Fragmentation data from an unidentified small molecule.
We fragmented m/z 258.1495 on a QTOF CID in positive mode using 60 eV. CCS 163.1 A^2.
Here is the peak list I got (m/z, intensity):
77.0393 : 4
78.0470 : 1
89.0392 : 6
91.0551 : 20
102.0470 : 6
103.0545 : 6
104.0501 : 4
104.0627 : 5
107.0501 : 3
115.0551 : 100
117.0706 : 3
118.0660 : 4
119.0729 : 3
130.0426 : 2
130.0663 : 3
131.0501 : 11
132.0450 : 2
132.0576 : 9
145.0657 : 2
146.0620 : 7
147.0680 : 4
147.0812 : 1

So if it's [M+H-NH3]+, the molecule itself is 258.1495 + 16.0193 = 274.1688 Da.
There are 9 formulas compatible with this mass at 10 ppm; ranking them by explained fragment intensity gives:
C16H22N2O2 +2.4 ppm, 97%
C9H19FN8O +8.0 ppm, 38%
C11H23ClN6 +5.5 ppm, 35%
C16H22N2O2 explains the most fragment signal, so it is taken as the formula (+2.4 ppm, 7 rings plus double bonds).
Fragment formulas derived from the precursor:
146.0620 C9H8NO+, loss of C7H12O
132.0576 C9H8O+, loss of C7H12NO
131.0501 C9H7O+, loss of C7H13NO
115.0551 C9H7+, loss of C7H13NO2
91.0551 C7H7+, loss of C9H13NO2; benzyl/tropylium
Bond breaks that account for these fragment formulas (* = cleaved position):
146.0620 *Oc1cccc2c1CCC2(*)N
132.0576 *CCc1c(*)cccc1OC
131.0501 *CCc1c(*)cccc1OC
Annotated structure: 1-amino-N-cyclopentyl-4-methoxy-2,3-dihydro-1H-indene-1-carboxamide (C16H22N2O2), COc1cccc2c1CCC2(N)C(=O)NC1CCCC1
